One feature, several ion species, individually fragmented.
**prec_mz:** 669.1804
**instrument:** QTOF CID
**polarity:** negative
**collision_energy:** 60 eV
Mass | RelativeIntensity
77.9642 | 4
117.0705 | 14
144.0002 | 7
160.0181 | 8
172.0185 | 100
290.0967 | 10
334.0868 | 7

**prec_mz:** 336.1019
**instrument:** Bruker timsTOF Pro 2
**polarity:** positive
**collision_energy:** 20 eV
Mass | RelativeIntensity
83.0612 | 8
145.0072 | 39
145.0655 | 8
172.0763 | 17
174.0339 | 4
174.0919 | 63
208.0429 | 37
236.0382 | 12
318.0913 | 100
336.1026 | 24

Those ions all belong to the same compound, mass 335.0938 from 669.1804 as [2M-H]-, 335.0946 from 336.1019 as [M+H]+.
Question: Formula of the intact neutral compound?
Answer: C15H17N3O4S
Question: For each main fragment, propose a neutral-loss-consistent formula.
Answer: from the [2M-H]- precursor, 334.0868 C15H16N3O4S-; 290.0967 C14H16N3O2S-; 172.0185 C5H6N3O2S-; 160.0181 C4H6N3O2S-; 117.0705 C9H9-
Question: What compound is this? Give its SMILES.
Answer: Cc1[nH]ncc1S(=O)(=O)N1CC(C(=O)O)C(c2ccccc2)C1
Question: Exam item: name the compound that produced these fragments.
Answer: rac-(3R,4S)-1-[(5-methyl-1H-pyrazol-4-yl)sulfonyl]-4-phenylpyrrolidine-3-carboxylic acid
